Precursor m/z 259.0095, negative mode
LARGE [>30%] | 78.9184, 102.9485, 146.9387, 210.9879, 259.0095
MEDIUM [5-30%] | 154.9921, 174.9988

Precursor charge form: [M-H]-. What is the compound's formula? C9H13BrN2O2. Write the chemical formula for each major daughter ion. 210.9879 C8H8BrN2-; 78.9184 Br-. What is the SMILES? Cc1nc(NC(CO)CO)ccc1Br. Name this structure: 2-[(5-bromo-6-methylpyridin-2-yl)amino]propane-1,3-diol. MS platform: Orbitrap ID-X. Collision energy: NCE 20/30/60 merged.
